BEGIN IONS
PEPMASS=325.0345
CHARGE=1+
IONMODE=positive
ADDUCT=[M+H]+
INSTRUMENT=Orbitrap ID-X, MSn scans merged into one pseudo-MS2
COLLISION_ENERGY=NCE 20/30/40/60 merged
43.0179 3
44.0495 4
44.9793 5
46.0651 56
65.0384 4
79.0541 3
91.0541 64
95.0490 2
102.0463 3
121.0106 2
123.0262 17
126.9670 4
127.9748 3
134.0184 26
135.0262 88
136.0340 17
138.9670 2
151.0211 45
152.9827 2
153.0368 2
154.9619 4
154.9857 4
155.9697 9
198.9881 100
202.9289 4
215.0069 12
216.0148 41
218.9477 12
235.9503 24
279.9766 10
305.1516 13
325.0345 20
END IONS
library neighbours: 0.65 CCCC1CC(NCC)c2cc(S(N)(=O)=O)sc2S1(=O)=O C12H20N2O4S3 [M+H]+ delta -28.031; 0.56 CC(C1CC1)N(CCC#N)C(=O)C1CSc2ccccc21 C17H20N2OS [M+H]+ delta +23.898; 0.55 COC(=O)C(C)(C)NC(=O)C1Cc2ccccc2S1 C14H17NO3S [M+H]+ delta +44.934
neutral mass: 324.0272
formula: C10H16N2O4S3
precursor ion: C10H17N2O4S3+
groups: sulfone, secondary amine, sulfonamide, thiophene
smiles: CCNC1CC(C)S(=O)(=O)c2sc(S(N)(=O)=O)cc21
name: dorzolamide
